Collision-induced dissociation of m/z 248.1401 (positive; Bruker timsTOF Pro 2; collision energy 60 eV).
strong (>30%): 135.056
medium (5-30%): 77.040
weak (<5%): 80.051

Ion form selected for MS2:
[M+H]+
Exact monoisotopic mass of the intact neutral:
247.1321
Elemental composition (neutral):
C13H17N3O2
Which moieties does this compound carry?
amide, morpholine, pyrazole
Can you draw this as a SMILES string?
C1Cc2[nH]nc(C(=O)N3CC4CCC(C3)O4)c2C1
